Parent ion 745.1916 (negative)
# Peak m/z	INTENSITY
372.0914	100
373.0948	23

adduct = [2M-H]-
neutral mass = 373.0984
formula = C19H19NO5S
fragments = 372.0914 C19H18NO5S-
instrument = Bruker timsTOF Pro 2
collision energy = 20 eV
